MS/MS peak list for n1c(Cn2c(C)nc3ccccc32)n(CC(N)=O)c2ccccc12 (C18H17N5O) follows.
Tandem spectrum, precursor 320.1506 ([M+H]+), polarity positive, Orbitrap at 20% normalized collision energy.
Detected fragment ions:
medium (5-30%): 131.060	133.076
strong (>30%): 320.151	188.082	160.087
